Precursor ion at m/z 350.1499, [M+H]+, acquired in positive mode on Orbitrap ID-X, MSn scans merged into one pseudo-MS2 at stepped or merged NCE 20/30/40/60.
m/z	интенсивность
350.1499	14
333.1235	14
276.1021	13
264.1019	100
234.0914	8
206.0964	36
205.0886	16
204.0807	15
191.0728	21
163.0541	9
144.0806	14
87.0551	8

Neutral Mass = 349.1426
Formula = C20H19N3O3
Rdbe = 13
Smiles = N1C(C(=O)NC)Cc2c([nH]c3ccccc23)C1c1ccc2c(c1)OCO2
